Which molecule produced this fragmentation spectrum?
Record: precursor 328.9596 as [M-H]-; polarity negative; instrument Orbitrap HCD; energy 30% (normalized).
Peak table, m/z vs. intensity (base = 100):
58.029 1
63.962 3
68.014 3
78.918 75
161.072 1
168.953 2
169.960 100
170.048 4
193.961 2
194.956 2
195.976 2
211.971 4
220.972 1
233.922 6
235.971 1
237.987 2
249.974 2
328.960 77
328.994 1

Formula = C11H11BrN2O3S
Smiles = Cc1noc(C)c1S(=O)(=O)Nc1ccc(Br)cc1
Name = N-(4-Bromophenyl)-3,5-dimethyl-4-isoxazolesulfonamide
